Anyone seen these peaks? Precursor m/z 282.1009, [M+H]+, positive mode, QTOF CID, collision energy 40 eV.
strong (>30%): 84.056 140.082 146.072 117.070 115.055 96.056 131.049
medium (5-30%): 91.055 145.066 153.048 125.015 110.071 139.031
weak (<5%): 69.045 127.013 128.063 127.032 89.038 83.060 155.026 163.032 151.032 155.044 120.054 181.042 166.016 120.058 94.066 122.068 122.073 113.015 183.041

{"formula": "C13H16ClN3O2", "smiles": "Cc1ccc(Cl)c(OCC(O)Cn2cc(C)nn2)c1"}
